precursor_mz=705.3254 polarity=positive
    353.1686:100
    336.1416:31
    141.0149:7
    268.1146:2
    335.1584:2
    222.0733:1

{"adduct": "[2M+H]+", "formula": "C18H22F2N2O3", "fragments": "141.0149 C7H3F2O+", "rdbe": "8", "smiles": "NC(=O)C1CCOC1CC1CCN(C(=O)c2cc(F)ccc2F)CC1", "instrument": "Bruker timsTOF Pro 2", "collision_energy": "stepped 20/40/60 eV", "ccs": "257.1"}
